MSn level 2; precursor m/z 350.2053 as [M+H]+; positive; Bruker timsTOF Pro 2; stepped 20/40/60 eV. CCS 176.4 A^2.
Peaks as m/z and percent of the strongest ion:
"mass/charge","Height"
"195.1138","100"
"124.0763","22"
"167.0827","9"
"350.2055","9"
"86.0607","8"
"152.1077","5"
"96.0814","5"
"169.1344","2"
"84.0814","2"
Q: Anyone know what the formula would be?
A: C16H26F3N3O2
Q: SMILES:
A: CCC(C)C(NC(=O)N1CCC(N2CCCC2=O)CC1)C(F)(F)F
Q: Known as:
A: 4-(2-oxopyrrolidin-1-yl)-N-(1,1,1-trifluoro-3-methylpentan-2-yl)piperidine-1-carboxamide
